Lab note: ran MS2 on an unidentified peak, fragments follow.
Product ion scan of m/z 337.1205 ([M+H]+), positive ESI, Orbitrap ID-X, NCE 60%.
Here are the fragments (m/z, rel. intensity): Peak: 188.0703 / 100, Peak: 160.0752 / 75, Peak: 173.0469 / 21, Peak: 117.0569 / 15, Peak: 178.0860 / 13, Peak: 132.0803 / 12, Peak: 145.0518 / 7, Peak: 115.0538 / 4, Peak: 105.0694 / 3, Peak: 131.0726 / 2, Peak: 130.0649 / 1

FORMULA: C16H20N2O4S
SMILES: CC1(C)C(=O)Nc2ccc(C(=O)N3CCC(S(C)(=O)=O)C3)cc21
